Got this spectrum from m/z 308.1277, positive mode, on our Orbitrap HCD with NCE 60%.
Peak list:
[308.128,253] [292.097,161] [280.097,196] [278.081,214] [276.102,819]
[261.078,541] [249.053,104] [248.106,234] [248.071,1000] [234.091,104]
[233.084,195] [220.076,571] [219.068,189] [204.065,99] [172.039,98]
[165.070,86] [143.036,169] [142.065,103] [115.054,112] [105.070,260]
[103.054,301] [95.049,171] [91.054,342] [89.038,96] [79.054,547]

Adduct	[M+H]+
Formula	C19H17NO3
Smiles	CCc1ccc(-n2cc(C(=O)OC)c3ccccc3c2=O)cc1
